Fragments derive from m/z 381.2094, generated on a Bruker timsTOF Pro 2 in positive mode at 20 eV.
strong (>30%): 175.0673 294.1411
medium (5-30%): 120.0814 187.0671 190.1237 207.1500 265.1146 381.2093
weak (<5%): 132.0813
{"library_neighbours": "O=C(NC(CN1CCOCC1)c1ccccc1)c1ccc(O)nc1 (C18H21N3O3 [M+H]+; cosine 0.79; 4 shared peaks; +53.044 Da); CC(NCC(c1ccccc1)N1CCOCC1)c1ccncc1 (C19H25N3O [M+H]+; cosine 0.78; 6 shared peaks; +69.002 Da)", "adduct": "[M+H]+", "formula": "C22H25FN4O", "fragments": "294.1411 C18H17FN3+; 207.1500 C12H19N2O+; 190.1237 C12H16NO+; 187.0671 C11H8FN2+; 175.0673 C10H8FN2+", "smiles": "Fc1ccc(-c2n[nH]cc2CNCC(c2ccccc2)N2CCOCC2)cc1"}
